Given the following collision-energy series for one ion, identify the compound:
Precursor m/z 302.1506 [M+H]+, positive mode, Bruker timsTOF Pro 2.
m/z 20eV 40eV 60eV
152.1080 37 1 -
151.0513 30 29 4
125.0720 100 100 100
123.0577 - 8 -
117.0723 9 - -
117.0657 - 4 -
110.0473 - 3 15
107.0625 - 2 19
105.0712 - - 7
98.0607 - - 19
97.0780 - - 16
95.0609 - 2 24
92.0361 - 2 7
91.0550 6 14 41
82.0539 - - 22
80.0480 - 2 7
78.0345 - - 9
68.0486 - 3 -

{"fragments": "152.1080 C9H14NO+; 151.0513 C7H7N2O2+; 125.0720 C6H9N2O+; 110.0473 C5H6N2O+; 107.0625 C6H7N2+; 97.0780 C5H9N2+; 95.0609 C5H7N2+; 91.0550 C7H7+", "formula": "C16H19N3O3", "smiles": "Cn1cccc(NC(=O)NC(CO)Cc2ccccc2)c1=O"}
